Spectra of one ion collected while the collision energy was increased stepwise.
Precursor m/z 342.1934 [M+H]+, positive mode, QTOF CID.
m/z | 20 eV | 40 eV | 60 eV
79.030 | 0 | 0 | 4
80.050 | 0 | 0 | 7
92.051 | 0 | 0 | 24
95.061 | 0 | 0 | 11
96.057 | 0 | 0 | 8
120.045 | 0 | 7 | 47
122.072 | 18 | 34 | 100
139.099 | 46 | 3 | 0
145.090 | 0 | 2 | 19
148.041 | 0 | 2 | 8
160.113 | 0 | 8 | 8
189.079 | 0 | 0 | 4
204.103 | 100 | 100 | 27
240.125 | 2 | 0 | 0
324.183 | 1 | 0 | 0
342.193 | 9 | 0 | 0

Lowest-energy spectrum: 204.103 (C12H14NO2+) on top. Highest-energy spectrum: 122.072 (C6H8N3+) on top.
- Major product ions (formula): 204.103 C12H14NO2+, 145.090 C10H11N+, 139.099 C6H11N4+, 122.072 C6H8N3+, 120.045 C7H6NO+, 92.051 C6H6N+
- Determine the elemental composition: C18H23N5O2
- Structural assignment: C(C)(C)(C)C(=O)Nc1ccccc1C(=O)NCCNc1ncccn1
